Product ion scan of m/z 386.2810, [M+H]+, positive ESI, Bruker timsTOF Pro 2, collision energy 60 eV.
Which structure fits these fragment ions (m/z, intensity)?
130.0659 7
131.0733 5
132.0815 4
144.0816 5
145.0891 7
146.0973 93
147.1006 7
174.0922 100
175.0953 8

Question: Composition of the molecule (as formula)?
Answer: C23H35N3O2
Question: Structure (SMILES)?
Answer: CN1C(=O)CCc2cc(CN3CCC(CCCN4CCOCC4)CC3)ccc21
Question: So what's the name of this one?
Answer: 1-methyl-6-({4-[3-(morpholin-4-yl)propyl]piperidin-1-yl}methyl)-1,2,3,4-tetrahydroquinolin-2-one
